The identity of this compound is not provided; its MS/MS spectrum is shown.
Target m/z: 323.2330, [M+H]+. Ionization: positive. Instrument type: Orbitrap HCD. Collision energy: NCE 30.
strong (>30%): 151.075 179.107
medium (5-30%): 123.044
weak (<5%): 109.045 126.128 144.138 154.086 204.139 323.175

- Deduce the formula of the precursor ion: C18H31N2O3+
- Exercise: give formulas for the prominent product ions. 179.107 C11H15O2+, 151.075 C9H11O2+
- Assigned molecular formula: C18H30N2O3
- SMILES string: CCOc1ccc(CNCCCN2CCOCC2)cc1OCC
- Structure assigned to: N-(3,4-diethoxybenzyl)-N-[3-(4-morpholinyl)propyl]amine
